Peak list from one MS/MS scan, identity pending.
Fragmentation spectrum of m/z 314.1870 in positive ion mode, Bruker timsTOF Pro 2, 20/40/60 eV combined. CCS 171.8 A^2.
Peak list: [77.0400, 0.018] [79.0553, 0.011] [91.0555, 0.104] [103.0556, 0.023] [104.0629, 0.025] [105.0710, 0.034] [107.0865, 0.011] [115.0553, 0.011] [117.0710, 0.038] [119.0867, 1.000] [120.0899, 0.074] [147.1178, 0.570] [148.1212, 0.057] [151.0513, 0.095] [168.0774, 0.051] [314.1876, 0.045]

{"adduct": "[M+H]+", "neutral_mass": "313.1790", "precursor_ion": "C18H24N3O2+", "diagnostic_ions": "91.0555 = benzyl/tropylium", "formula": "C18H23N3O2", "groups": "amide; benzene ring", "smiles": "Cc1ccc(CC(C)NC(=O)c2c(C)c(C)n[nH]c2=O)c(C)c1"}
